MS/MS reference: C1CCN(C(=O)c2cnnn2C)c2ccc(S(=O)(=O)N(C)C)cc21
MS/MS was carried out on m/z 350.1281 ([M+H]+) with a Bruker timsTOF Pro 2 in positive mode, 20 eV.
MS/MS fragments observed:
    241.1091 / 48 C13H13N4O+
    257.1040 / 28
    305.0708 / 89 C13H13N4O3S+
    307.0865 / 3 C13H15N4O3S+
    350.1287 / 100 C15H20N5O3S+
